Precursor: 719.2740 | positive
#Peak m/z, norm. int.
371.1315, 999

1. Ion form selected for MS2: [2M+Na]+
2. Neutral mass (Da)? 348.1420
3. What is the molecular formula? C17H21FN4OS
4. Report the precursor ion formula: C34H42F2N8NaO2S2+
5. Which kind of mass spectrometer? Bruker timsTOF Pro 2
6. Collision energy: 20 eV
7. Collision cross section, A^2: 257.1
